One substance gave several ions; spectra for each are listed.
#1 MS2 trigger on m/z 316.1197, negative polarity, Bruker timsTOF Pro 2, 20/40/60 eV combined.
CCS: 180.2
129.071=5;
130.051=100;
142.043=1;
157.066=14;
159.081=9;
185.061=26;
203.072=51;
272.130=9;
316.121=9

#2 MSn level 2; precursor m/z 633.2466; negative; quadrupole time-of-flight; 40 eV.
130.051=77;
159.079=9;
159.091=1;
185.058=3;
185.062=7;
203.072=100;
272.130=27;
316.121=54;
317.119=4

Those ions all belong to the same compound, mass 317.1270 from 316.1197 as [M-H]-, 317.1269 from 633.2466 as [2M-H]-.
Question: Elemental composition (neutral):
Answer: C17H19NO5
Question: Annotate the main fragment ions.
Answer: from the [M-H]- precursor, 272.130 C16H18NO3-; 185.061 C12H9O2-; 159.081 C11H11O-; 157.066 C11H9O-; 130.051 C5H8NO3-
Question: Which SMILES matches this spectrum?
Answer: Cc1cc2occ(CC(=O)N3CCOCC3C(=O)O)c2cc1C
